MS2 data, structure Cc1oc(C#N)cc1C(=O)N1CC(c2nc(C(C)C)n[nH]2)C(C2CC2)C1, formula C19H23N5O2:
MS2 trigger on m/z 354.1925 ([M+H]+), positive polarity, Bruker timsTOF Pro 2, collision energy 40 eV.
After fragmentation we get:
strong (>30%): 134.0241
medium (5-30%): 221.1770 204.1507 192.1502
weak (<5%): 150.1032 138.1032 112.0872
